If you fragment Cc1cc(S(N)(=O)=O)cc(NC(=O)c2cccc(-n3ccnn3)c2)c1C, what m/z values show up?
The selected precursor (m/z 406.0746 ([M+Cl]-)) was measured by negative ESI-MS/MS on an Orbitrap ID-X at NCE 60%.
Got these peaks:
strong (>30%): 79.9809 [H2NO2S-] 116.0504 [C8H6N-] 161.0720 225.0340 [C9H9N2O3S-]
medium (5-30%): 41.9982 [CNO-] 77.9652 [NO2S-] 78.9732 [HNO2S-] 126.9955 135.0927 146.0611 [C9H8NO-] 183.0363 199.0547 [C8H11N2O2S-] 244.1008 245.1087 284.0615 324.0819
